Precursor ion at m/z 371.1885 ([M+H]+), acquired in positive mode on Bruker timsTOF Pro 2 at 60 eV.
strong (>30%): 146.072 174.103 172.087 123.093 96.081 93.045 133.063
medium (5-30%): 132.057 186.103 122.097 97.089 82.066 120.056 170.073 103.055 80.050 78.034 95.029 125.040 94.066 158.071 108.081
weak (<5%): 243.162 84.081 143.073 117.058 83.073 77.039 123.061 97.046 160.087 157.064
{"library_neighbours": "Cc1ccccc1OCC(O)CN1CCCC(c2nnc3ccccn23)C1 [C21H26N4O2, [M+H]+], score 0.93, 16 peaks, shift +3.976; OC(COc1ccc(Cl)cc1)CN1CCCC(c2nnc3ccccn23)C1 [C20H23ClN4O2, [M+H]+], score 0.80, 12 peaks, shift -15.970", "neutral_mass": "370.1805", "formula": "C20H23FN4O2", "precursor_ion": "C20H24FN4O2+", "rdbe": "11", "groups": "alcohol; tertiary amine; benzene ring; pyridine; piperidine; aryl fluoride", "smiles": "OC(COc1ccc(F)cc1)CN1CCCC(c2nnc3ccccn23)C1"}
